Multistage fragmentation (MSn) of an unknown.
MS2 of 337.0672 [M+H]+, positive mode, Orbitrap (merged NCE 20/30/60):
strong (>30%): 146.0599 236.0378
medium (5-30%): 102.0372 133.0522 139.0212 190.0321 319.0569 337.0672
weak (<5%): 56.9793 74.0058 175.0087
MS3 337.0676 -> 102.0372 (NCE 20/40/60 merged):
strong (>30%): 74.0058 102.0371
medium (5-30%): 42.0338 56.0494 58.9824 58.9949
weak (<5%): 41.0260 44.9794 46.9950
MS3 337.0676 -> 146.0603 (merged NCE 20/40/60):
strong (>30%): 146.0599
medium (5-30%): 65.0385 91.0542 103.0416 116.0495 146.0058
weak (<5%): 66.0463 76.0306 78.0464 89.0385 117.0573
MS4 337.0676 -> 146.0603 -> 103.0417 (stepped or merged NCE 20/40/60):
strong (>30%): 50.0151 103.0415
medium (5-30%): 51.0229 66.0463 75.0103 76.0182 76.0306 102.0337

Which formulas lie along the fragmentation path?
C15H17N2O3S2+ -(C11H9NO3S)-> C4H8NS+
Question: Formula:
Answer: C15H16N2O3S2
Question: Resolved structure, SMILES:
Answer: COc1ccc(-c2nc(C(=O)N3CC[S+]([O-])CC3)cs2)cc1
